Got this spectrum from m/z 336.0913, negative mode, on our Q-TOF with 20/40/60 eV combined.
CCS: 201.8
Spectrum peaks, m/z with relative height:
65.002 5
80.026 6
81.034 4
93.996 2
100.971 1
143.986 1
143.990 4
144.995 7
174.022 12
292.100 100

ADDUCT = [M-H]-
PRECURSOR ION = C16H18NO5S-
NEUTRAL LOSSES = CO2 (carbon dioxide) to 292.100
FORMULA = C16H19NO5S
SMILES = OC(=O)c1cc(S(=O)(=O)N(C)C(C)c2ccccc2C)c(C)o1
